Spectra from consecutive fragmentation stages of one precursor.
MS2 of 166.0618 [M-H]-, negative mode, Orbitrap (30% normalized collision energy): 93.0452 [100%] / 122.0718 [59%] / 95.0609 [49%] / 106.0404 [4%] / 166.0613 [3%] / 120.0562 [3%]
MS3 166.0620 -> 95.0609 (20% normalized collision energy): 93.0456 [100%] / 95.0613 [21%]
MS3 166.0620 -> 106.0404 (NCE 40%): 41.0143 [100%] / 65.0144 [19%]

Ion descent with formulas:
C7H8N3O2- -(C2HNO2)-> C5H7N2-
C7H8N3O2- -(C2H4O2)-> C5H4N3-
formula: C7H9N3O2
name: 2-[(6-methylpyrimidin-4-yl)amino]acetic Acid
smiles: Cc1cc(NCC(=O)O)ncn1
